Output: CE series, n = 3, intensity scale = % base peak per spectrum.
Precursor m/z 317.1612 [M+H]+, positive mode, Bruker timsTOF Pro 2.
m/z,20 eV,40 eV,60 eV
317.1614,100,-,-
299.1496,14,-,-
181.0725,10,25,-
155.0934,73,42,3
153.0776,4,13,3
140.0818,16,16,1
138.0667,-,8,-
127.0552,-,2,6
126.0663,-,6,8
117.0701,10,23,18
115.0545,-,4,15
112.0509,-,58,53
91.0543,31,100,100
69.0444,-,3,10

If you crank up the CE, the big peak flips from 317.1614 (C16H21N4O3+) to 91.0543 (C7H7+).
1. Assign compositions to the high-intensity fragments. 299.1496 C16H19N4O2+, 181.0725 C7H9N4O2+, 155.0934 C6H11N4O+, 153.0776 C6H9N4O+, 140.0818 C6H10N3O+, 117.0701 C9H9+, 115.0545 C9H7+, 112.0509 C4H6N3O+
2. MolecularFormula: C16H20N4O3
3. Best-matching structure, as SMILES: Cn1nc2n(c1=O)CCN(C(=O)C(O)CCc1ccccc1)C2
4. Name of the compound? 7-(2-hydroxy-4-phenylbutanoyl)-2-methyl-2H,3H,5H,6H,7H,8H-[1,2,4]triazolo[4,3-a]pyrazin-3-one
